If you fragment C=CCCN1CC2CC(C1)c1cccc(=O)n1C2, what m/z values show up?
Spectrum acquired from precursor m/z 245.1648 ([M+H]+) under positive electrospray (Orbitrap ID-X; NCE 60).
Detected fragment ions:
42.0340:5 = C2H4N+ | 44.0496:9 = C2H6N+ | 55.0543:53 = C4H7+ | 58.0652:18 = C3H8N+ | 69.0700:4 = C5H9+ | 70.0652:47 = C4H8N+ | 83.0731:3 = C5H9N+ | 96.0810:5 = C6H10N+ | 98.0966:100 = C6H12N+ | 160.0764:2 = C10H10NO+
